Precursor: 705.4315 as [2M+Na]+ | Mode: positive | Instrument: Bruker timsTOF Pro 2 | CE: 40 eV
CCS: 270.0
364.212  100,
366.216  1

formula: C19H27N5O
fragments: 364.212 C19H27N5NaO+
